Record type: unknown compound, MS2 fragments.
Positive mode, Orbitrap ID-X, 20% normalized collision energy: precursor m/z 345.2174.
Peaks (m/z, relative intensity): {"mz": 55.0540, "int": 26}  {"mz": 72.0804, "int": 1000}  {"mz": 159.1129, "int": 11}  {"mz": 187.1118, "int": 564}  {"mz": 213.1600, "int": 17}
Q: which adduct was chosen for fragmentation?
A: [M+H]+
Q: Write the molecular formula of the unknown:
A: C20H28N2O3
Q: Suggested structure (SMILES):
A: Cc1c(C(NC(=O)NC2CCC(O)CC2)C(C)C)oc2ccccc12
